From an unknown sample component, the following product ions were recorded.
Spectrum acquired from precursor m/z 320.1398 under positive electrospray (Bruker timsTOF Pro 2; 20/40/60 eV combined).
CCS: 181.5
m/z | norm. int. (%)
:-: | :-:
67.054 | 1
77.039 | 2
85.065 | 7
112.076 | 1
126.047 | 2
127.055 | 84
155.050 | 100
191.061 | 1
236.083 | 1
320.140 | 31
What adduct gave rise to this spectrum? [M+H]+
Candidate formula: C19H17N3O2
Any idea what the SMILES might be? N#Cc1nc(-c2cccc3ccccc23)oc1NCC1CCCO1
